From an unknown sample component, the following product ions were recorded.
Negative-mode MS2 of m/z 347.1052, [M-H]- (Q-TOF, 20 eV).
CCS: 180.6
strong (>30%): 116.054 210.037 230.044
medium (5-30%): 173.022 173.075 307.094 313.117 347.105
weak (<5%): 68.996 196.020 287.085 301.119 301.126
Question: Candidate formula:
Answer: C15H19F3N2O2S
Question: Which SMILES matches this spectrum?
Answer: COc1ccc(C(NC(=O)N(C)C2CCSC2)C(F)(F)F)cc1
